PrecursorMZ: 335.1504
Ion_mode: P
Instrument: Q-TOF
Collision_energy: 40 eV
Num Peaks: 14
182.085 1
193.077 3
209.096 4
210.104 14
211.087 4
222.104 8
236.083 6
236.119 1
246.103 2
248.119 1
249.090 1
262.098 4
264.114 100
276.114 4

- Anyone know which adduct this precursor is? [M+H]+
- Based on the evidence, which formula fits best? C19H18N4O2
- Main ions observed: 276.114 C17H14N3O+, 264.114 C16H14N3O+, 262.098 C16H12N3O+, 236.083 C14H10N3O+, 222.104 C14H12N3+, 210.104 C13H12N3+
- Calculate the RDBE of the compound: 13
- Putative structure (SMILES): CC(=O)N1CC(C(=O)Nc2cccc(-c3nc4ccccc4[nH]3)c2)C1
- Name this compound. 1-acetyl-N-[3-(1H-1,3-benzodiazol-2-yl)phenyl]azetidine-3-carboxamide
